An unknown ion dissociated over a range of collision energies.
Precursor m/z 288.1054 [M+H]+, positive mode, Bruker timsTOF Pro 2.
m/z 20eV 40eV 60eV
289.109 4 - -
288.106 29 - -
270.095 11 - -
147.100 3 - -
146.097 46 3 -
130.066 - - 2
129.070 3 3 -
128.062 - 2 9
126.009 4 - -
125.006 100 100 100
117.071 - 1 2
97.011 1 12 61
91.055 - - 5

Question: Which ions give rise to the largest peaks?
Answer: 270.095 C16H16NOS+, 146.097 C10H12N+, 125.006 C6H5OS+, 97.011 C5H5S+
Question: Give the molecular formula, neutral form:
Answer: C16H17NO2S
Question: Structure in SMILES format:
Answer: Cc1cscc1C(=O)N1CCc2ccccc2C1CO
